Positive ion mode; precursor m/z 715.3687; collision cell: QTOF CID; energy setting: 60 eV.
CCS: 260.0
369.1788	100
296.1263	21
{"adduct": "[2M+Na]+", "formula": "C19H26N2O4", "rdbe": "8", "groups": "amide, alcohol, benzene ring, piperidine", "smiles": "C1CCC(O)(CC(=O)NC)CN1C(=O)c1cccc2c1OCC2(C)C"}
